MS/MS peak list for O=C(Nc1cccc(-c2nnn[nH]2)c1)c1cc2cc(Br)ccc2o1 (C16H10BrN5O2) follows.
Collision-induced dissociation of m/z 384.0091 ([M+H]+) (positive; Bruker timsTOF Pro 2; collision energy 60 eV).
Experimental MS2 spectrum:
<peaks>
{224.9367, 0.43}
{222.9397, 0.32} C9H4BrO2+
{166.9500, 1.00} C7H4Br+
{145.0389, 0.09}
{145.0289, 0.67} C9H5O2+
{118.0410, 0.07}
{117.0455, 0.28}
{105.0446, 0.21}
{102.0342, 0.11} C7H4N+
{90.0340, 0.43} C6H4N+
{89.0384, 0.22} C7H5+
</peaks>
Ion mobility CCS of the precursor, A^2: 191.7
